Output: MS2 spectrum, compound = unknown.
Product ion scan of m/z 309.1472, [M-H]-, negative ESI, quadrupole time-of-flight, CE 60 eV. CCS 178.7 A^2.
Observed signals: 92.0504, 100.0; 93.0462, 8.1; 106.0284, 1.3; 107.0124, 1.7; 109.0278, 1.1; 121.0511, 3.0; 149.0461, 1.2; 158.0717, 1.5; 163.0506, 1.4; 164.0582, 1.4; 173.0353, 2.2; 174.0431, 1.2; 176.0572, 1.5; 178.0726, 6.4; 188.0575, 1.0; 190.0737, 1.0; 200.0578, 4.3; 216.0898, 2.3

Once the [M-H]- adduct is accounted for, M = 309.1472 + 1.0073 = 310.1545 Da.
Taking C16H18N6O from the 30 candidates at 10 ppm (+0.9 ppm error, RDBE 11).
Major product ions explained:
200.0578 C9H6N5O-, loss of C7H11N
178.0726 C7H8N5O-, loss of C9H9N
92.0504 C6H6N-, loss of C10H11N5O
Q: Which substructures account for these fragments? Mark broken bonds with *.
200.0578 *C1CCN(c2nc3c(cnn3*)c(=O)[nH]2)C1
92.0504 *Nc1ccccc1
Structure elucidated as Cn1ncc2c(=O)[nH]c(N3CCC(Nc4ccccc4)C3)nc21; its formula is C16H18N6O.
